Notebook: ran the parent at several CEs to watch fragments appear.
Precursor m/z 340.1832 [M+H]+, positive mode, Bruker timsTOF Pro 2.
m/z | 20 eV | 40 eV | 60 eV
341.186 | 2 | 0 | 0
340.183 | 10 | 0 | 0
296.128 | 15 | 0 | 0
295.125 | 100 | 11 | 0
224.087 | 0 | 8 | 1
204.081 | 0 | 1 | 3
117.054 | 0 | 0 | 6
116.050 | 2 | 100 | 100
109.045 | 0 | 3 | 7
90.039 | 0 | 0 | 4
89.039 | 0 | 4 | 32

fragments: 295.125 C18H16FN2O+, 89.039 C7H5+
formula: C20H22FN3O
smiles: c1(CC(=O)N(CCN(C)C)Cc2cccc(C#N)c2)ccc(F)cc1
